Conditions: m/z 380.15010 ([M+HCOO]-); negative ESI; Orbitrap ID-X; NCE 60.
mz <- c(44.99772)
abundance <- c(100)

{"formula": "C16H22ClN5O", "smiles": "CC(NCC1(c2ccc(Cl)cc2)CCOCC1)c1nnnn1C"}
